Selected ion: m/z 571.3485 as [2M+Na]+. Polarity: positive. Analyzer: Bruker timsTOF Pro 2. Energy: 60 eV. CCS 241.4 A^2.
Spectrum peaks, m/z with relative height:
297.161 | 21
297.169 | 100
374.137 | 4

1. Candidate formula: C15H22N4O
2. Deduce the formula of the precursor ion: C30H44N8NaO2+
